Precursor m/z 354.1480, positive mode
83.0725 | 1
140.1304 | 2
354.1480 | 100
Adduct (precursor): [M+H]+
Uncharged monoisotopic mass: 353.1409
Which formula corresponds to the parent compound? C16H23N3O4S
Enter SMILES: Cc1cc([N+](=O)[O-])c(C)c(S(=O)(=O)N(C)C2CN3CCC2CC3)c1
Name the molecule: N-{1-azabicyclo[2.2.2]octan-3-yl}-N,2,5-trimethyl-3-nitrobenzene-1-sulfonamide
Instrument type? Orbitrap ID-X
Which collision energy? 20% (normalized)
